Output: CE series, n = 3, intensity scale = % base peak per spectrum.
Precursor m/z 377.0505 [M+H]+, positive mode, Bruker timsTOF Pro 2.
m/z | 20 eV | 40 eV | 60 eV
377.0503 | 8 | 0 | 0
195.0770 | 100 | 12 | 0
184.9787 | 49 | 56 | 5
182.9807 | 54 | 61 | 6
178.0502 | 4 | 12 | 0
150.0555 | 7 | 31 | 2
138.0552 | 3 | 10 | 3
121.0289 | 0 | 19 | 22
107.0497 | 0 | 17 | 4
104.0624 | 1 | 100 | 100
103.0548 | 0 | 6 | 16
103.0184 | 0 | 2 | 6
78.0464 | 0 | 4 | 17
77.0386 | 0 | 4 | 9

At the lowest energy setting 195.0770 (C9H11N2O3+) is the base peak; at the highest, 104.0624 (C8H8+) is.
Major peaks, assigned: 195.0770 C9H11N2O3+; 182.9807 C8H8Br+; 178.0502 C9H8NO3+; 150.0555 C8H8NO2+; 138.0552 C7H8NO2+; 121.0289 C7H5O2+; 107.0497 C7H7O+; 104.0624 C8H8+. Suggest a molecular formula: C17H17BrN2O3. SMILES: CC(NC(=O)c1ccc(OCC(N)=O)cc1)c1ccc(Br)cc1.
